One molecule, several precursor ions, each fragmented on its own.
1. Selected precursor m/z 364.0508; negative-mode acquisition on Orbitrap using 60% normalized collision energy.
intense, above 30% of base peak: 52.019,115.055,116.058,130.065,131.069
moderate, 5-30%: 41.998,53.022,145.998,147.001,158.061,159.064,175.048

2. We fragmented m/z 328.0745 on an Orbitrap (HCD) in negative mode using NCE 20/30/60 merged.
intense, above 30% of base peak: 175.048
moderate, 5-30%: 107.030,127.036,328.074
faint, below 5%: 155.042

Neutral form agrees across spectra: 329.0814 from 364.0508 as [M+Cl]-; 329.0818 from 328.0745 as [M-H]-.
{"formula": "C14H14F3N3OS", "fragments": "from the [M+Cl]- precursor, 52.019 C3H2N-, 41.998 CNO-", "smiles": "O=C(NCCn1nc(C(F)(F)F)cc1C1CC1)c1ccsc1"}
